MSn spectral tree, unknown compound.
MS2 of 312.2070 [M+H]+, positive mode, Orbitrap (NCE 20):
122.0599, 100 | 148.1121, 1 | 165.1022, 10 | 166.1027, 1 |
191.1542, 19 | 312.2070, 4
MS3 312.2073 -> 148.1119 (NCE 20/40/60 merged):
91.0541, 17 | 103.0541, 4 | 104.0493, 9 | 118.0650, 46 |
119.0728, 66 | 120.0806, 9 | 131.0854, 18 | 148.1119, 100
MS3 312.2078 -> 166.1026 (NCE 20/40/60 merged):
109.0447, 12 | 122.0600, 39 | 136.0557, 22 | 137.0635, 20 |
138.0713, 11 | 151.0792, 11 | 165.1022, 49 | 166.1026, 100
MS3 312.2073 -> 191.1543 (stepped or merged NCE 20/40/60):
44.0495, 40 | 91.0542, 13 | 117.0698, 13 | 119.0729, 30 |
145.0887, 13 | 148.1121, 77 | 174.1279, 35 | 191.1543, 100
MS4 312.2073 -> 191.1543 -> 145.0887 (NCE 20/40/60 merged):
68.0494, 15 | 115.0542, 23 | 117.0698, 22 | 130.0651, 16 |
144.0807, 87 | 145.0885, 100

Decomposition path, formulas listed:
C19H26N3O+ -(C9H12N2O)-> C10H14N+
C19H26N3O+ -(C7H7NO)-> C12H19N2+ -(C2H8N)-> C10H11N+
Chemical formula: C19H25N3O
Output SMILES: CCc1ccc(C2CN(C(=O)c3cc(C)[nH]c3C)CCN2)cc1
